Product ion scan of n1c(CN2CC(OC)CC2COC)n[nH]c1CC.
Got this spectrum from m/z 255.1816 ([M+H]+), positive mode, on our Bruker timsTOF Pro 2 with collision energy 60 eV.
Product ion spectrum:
80.0496=47, 82.0652=27, 94.0651=82, 98.0606=21, 98.0717=44, 110.0717=100, 111.0794=31, 139.0988=23
